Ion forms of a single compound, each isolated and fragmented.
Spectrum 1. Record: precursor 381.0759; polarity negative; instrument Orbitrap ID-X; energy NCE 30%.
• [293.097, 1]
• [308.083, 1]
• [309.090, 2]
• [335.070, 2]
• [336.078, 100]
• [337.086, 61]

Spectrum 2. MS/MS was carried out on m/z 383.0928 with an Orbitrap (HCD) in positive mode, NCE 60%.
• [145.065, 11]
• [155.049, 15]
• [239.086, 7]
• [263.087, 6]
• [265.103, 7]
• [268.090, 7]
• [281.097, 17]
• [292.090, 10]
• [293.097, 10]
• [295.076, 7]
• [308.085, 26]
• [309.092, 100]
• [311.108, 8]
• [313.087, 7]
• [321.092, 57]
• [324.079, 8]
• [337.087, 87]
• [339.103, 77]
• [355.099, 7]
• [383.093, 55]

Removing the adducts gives 382.0832 from 381.0759 as [M-H]-, 382.0855 from 383.0928 as [M+H]+.
{"formula": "C24H14O5", "fragments": "from the [M+H]+ precursor, 339.103 C23H15O3+; 337.087 C23H13O3+; 321.092 C23H13O2+; 309.092 C22H13O2+; 308.085 C22H12O2+", "smiles": "O=C1OC2(c3ccc(O)cc3Oc3cc(O)ccc32)c2cccc3cccc1c23", "name": "Resorcinolnaphthalein"}
